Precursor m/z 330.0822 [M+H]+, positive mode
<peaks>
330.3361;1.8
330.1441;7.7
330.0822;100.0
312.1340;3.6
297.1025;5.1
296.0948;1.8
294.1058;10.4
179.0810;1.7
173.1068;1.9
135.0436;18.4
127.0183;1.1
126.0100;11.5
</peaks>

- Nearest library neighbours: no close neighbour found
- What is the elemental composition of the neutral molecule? C17H16ClN3S
- Rings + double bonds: 11
- What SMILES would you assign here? N#Cc1cc2c(nc1SCc1ccc(Cl)nc1)CCCCC2
- Instrument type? Orbitrap ID-X
- Energy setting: NCE 20%
